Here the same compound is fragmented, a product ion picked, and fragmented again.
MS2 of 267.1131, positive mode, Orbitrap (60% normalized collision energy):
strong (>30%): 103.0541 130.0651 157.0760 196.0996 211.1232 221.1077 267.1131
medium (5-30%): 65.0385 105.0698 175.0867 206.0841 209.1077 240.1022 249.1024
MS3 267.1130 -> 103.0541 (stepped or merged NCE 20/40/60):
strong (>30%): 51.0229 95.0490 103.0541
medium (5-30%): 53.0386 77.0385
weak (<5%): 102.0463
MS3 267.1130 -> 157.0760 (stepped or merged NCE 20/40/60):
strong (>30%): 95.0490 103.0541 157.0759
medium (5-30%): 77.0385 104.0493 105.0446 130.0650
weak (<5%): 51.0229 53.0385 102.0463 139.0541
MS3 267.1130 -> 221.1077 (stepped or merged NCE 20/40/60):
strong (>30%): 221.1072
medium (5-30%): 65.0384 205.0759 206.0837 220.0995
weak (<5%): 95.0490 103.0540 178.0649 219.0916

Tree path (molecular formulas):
C16H15N2O2+ -(C6H6O2)-> C10H9N2+
C16H15N2O2+ -(CH2O2)-> C15H13N2+
{"adduct": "[M+H]+", "formula": "C16H14N2O2", "name": "Tyrphostin AG1433", "smiles": "Cc1cc2ncc(-c3ccc(O)c(O)c3)nc2cc1C"}
